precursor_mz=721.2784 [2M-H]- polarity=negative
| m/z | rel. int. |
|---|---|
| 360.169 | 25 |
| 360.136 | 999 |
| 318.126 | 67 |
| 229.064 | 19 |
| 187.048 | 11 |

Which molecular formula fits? C21H19N3O3. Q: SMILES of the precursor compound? CC(=O)N1CCC(NC(=O)c2c[nH]c(=O)c3ccccc23)c2ccccc21. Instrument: Bruker timsTOF Pro 2. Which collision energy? 40 eV. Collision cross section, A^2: 271.8.
